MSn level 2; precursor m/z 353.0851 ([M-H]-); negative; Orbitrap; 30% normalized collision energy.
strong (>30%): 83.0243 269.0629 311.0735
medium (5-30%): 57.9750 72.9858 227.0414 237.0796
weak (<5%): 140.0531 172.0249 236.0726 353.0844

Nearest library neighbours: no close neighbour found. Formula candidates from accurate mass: C13H13ClF2N8 (+1.1 ppm), C13H18N6O2S2 (-2.5 ppm), C12H18Cl2F2N6 (-4.0 ppm), C14H21Cl2F5 (-4.7 ppm), C10H19N4O8P (-4.7 ppm); 61 CHNOPSFCl formulas within 5 ppm. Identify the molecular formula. C13H18N6O2S2. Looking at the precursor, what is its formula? C13H17N6O2S2-. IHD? 8. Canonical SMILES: n1nc(CCCCCc2nnc(NC(C)=O)s2)sc1NC(C)=O.
